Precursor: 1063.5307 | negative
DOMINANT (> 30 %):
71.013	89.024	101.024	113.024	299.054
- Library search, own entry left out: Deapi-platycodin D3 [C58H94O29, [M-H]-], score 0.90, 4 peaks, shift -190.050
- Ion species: [M-H]-
- Molecular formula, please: C51H84O23
- Parent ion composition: C51H83O23-
- How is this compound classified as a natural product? Terpenoids > Steroids
- Structure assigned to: Protogracillin
- Write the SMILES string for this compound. CC(CCC1(O)OC2CC3C4CC=C5CC(OC6OC(CO)C(O)C(OC7OC(CO)C(O)C(O)C7O)C6OC6OC(C)C(O)C(O)C6O)CCC5(C)C4CCC3(C)C2C1C)COC1OC(CO)C(O)C(O)C1O
- Genus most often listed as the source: Dioscorea
- Instrument: Orbitrap ID-X
- Collision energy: stepped or merged NCE 20/45/60
